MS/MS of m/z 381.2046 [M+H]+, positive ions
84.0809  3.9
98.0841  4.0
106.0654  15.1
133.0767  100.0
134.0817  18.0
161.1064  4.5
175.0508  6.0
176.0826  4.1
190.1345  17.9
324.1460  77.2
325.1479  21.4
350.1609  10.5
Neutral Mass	380.1961
Formula	C20H24N6O2
Rdbe	12
Smiles	Cc1cc(C(=O)NCc2ccc(N3CCN(C)CC3)nc2)c2c(C)noc2n1
Name	3,6-dimethyl-N-{[6-(4-methylpiperazin-1-yl)pyridin-3-yl]methyl}-[1,2]oxazolo[5,4-b]pyridine-4-carboxamide
Instrument	Bruker timsTOF Pro 2
Collision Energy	40 eV
Ccs	179.5
